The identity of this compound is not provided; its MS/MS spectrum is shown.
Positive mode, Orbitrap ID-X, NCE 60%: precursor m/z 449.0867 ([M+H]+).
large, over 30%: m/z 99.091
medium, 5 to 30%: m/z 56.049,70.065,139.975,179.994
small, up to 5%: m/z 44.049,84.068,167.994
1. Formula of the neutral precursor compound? C20H21ClN4O2S2
2. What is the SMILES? COc1ccc(Cl)cc1NC(=O)N1CCN(Cc2nc(-c3cccs3)cs2)CC1
